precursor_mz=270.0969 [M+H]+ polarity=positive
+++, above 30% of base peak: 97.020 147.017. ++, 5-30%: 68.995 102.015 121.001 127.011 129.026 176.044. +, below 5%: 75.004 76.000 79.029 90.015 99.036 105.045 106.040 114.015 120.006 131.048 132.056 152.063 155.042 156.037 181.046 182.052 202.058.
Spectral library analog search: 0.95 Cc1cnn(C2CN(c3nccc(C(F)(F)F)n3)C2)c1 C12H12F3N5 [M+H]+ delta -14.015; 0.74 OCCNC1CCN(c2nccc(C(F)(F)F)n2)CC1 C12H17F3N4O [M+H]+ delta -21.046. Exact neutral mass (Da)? 269.0888. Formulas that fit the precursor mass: C8H11F4N5O (-1.3 ppm), C11H10F3N5 (+2.9 ppm), C9H16FNO7 (-5.4 ppm), C7H17Cl2N7 (-9.8 ppm); 20 CHNOPSFCl formulas within 10 ppm. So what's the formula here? C11H10F3N5. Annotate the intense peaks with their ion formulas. 147.017 C5H2F3N2+, 127.011 C5HF2N2+, 68.995 CF3+. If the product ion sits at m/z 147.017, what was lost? C6H9N3. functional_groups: pyrazole, pyrimidine, trifluoromethyl. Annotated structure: FC(F)(F)c1ccnc(N2CC(n3cccn3)C2)n1. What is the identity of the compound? 2-[3-(1H-pyrazol-1-yl)azetidin-1-yl]-4-(trifluoromethyl)pyrimidine. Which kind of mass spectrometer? Bruker timsTOF Pro 2. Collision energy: 60 eV. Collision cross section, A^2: 155.4.
